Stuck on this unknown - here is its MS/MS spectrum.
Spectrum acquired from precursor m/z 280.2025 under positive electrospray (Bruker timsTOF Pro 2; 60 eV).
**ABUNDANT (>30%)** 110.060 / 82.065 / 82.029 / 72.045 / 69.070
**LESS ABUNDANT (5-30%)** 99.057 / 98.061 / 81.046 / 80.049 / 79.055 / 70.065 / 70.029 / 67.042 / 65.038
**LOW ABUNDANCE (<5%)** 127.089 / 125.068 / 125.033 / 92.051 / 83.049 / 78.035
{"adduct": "[M+H]+", "formula": "C15H25N3O2", "smiles": "CCc1cc(CNC(=O)NC(C)C2CCCCC2)on1"}
